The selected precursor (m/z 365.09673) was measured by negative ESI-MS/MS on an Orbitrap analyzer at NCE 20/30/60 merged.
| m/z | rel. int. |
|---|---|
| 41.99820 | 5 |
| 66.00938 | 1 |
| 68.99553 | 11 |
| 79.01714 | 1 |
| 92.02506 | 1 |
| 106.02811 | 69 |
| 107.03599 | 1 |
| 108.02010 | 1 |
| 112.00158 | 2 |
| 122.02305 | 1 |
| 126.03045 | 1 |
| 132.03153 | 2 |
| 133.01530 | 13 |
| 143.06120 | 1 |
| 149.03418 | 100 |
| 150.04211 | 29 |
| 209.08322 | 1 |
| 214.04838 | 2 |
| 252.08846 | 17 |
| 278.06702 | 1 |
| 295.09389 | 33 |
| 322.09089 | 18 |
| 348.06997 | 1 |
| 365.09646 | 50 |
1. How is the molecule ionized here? [M-H]-
2. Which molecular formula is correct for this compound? C15H13F3N6O2
3. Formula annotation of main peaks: 322.09089 C14H11F3N5O-, 295.09389 C14H11N6O2-, 252.08846 C13H10N5O-, 150.04211 C5H4N5O-, 133.01530 C5HN4O-, 106.02811 C4H2N4-, 68.99553 CF3-, 41.99820 CNO-
4. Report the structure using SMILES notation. Nc1nc(OCc2ccc(CNC(=O)C(F)(F)F)cc2)c2[nH]cnc2n1
